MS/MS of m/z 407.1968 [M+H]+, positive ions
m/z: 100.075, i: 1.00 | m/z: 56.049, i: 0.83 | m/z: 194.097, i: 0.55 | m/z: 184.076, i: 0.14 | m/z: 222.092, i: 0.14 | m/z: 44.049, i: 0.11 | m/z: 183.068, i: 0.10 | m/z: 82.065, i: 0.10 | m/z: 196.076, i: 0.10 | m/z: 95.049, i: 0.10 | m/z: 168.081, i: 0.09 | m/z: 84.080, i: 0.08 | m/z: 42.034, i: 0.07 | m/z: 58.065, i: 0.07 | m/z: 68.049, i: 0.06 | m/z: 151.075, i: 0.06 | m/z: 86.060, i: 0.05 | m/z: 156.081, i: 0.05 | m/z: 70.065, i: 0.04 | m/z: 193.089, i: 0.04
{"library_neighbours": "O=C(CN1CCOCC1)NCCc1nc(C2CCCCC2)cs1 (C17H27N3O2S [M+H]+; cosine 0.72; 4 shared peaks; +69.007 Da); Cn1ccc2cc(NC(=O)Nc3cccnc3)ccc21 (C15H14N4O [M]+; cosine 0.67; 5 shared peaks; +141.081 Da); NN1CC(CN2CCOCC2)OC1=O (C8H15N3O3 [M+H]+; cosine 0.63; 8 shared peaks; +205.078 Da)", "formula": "C24H26N2O4", "precursor_ion": "C24H27N2O4+", "fragments": "222.092 C15H12NO+, 194.097 C14H12N+, 184.076 C12H10NO+, 100.075 C5H10NO+, 56.049 C3H6N+", "smiles": "COc1ccccc1OCCNCC(O)COc1cccc2[nH]c3ccccc3c12", "name": "carvedilol", "instrument": "Orbitrap ID-X", "collision_energy": "NCE 60"}
